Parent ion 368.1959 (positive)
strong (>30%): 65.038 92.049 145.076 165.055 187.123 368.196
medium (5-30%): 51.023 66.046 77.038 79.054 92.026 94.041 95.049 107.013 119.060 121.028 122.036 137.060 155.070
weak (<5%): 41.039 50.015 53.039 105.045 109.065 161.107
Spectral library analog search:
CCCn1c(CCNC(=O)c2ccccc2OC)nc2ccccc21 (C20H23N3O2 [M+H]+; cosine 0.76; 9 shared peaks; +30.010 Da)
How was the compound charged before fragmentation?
[M+H]+
Determine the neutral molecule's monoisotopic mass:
367.1896
Top-ranked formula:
C21H25N3O3
Fragment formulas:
187.123 C12H15N2+; 165.055 C9H9O3+; 145.076 C9H9N2+; 121.028 C7H5O2+; 77.038 C6H5+
Any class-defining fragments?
77.038 = phenyl
SMILES:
CCCn1c(C(C)NC(=O)c2ccc(OC)c(OC)c2)nc2ccccc21
Instrument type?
Orbitrap ID-X, MSn scans merged into one pseudo-MS2
Which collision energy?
stepped or merged NCE 20/30/40/60
